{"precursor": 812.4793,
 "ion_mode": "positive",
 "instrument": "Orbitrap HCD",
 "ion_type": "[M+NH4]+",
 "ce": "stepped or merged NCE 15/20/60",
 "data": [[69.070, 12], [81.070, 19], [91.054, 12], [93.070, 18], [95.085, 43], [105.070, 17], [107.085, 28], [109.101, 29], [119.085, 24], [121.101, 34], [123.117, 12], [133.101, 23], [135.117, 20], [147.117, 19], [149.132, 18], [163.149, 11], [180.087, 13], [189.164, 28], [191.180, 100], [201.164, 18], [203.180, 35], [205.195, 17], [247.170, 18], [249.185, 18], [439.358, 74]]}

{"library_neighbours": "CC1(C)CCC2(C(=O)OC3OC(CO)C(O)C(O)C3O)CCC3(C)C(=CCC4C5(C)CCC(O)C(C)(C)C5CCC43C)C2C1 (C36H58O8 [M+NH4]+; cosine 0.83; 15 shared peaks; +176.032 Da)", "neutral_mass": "794.4453", "formula": "C42H66O14", "fragments": "439.358 C30H47O2+; 203.180 C15H23+; 191.180 C14H23+; 121.101 C9H13+; 95.085 C7H11+", "rdbe": "10", "class": "Terpene glycosides", "smiles": "CC1(C)CCC2(C(=O)OC3OC(CO)C(O)C(O)C3O)CCC3(C)C(=CCC4C5(C)CCC(OC6OC(C(=O)O)C(O)C(O)C6O)C(C)(C)C5CCC43C)C2C1", "name": "Wedelin", "reported_from": "Panax japonicus, Chenopodium quinoa, among others"}
